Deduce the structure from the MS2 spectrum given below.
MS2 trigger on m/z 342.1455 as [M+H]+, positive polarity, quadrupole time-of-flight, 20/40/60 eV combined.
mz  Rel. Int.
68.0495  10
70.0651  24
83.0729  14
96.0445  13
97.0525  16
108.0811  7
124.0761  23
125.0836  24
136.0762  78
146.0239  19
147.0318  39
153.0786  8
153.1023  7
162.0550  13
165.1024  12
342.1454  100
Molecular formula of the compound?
C18H19N3O4
Deduced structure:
COc1cc(C#N)ccc1OCC(=O)N1CCCC1c1cc(C)no1
